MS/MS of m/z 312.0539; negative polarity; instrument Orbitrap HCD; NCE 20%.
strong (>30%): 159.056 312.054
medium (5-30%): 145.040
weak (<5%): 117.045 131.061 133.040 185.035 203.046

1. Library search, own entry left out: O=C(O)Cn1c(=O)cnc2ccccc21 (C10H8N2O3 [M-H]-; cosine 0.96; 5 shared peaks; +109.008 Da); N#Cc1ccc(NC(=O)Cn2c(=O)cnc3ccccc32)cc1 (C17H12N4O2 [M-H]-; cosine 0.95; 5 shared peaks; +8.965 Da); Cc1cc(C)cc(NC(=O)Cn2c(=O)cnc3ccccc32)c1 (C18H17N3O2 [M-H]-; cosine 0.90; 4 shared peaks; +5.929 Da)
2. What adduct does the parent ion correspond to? [M-H]-
3. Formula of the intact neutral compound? C16H12ClN3O2
4. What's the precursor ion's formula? C16H11ClN3O2-
5. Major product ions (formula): 185.035 C10H5N2O2-; 159.056 C9H7N2O-; 145.040 C8H5N2O-; 131.061 C8H7N2-; 117.045 C7H5N2-
6. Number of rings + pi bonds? 12
7. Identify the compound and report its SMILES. O=C(Cn1c(=O)cnc2ccccc21)Nc1ccc(Cl)cc1
